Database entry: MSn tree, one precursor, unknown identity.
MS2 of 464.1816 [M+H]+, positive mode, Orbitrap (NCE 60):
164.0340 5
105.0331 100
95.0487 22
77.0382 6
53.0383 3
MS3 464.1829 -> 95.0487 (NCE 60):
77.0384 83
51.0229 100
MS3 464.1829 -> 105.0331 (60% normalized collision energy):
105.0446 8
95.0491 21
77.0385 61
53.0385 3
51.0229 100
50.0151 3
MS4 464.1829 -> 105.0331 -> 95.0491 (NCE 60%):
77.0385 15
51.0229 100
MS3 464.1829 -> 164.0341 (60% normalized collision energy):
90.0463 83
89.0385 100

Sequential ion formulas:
C25H26N3O6+ -(C18H21N3O5)-> C7H5O+
C25H26N3O6+ -(C17H20N2O3)-> C8H6NO3+
Formula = C25H25N3O6
Smiles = CCOc1cc(NC(=O)c2ccc(C)c([N+](=O)[O-])c2)c(OCC)cc1NC(=O)c1ccccc1
